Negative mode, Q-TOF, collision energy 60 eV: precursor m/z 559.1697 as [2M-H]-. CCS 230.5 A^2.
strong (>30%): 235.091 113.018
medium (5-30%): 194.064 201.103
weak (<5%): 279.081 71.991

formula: C13H16N2O3S
fragments: 235.091 C12H15N2OS-; 113.018 C4H5N2S-
smiles: O=C(O)c1csc(CNC(=O)C2CC3CCC2C3)n1
